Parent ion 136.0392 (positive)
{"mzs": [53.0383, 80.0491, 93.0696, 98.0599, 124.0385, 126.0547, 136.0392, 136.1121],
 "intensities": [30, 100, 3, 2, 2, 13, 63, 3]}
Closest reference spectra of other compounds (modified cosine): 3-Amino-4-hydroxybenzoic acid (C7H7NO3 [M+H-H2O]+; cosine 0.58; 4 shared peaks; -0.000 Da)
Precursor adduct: [M+H-H2O]+
Candidate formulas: C7H7NO3 (-0.7 ppm), C5H9F2NS (+0.7 ppm)
Molecular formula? C7H7NO3
Can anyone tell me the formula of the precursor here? C7H6NO2+
Predicted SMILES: Cc1cc[nH]c(=O)c1C(=O)O
Which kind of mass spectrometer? Orbitrap ID-X
Energy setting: 20% (normalized)
